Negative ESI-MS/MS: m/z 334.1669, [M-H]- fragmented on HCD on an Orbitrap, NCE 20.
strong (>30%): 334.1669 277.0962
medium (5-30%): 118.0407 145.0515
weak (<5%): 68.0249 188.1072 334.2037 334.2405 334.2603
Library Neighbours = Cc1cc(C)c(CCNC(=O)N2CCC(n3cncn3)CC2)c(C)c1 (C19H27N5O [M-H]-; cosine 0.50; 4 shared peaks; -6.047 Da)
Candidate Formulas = C19H29NS2 (+0.1 ppm), C11H22F5N5O (-0.8 ppm), C19H21N5O (-1.3 ppm), C14H21F4N5 (+2.6 ppm), C16H22FN5O2 (-4.7 ppm); 12 CHNOPSFCl formulas within 5 ppm
Formula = C19H21N5O
Groups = amide; benzene ring; pyridine
Smiles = CC(C)(C)C(NC(=O)c1ccnc(-n2cncn2)c1)c1ccccc1
